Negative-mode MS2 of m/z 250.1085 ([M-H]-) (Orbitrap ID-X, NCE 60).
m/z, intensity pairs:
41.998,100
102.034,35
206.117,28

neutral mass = 251.1158
fragments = 102.034 C7H4N-; 41.998 CNO-
formula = C13H17NO4
groups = carboxylic acid; amide; methoxy; benzene ring
smiles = COCC(C)(C)NC(=O)c1ccc(C(=O)O)cc1
